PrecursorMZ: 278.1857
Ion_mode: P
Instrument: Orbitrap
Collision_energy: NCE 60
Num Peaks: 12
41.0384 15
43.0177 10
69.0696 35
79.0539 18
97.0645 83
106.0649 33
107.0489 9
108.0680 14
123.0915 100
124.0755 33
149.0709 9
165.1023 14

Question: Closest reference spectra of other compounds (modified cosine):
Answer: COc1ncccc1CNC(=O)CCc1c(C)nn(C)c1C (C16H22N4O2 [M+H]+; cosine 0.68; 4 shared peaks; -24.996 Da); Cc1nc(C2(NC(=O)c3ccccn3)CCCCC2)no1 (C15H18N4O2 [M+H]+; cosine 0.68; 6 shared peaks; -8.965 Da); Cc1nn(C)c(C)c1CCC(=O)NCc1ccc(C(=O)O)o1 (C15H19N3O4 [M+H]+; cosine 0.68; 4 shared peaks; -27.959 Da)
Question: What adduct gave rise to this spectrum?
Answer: [M+NH4]+
Question: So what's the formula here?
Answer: C15H20N2O2
Question: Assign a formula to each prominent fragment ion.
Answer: 123.0915 C7H11N2+; 97.0645 C6H9O+; 69.0696 C5H9+
Question: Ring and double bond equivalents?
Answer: 7
Question: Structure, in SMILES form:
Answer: CC(=O)Nc1cccc(NC(=O)C2CC2(C)C)c1C
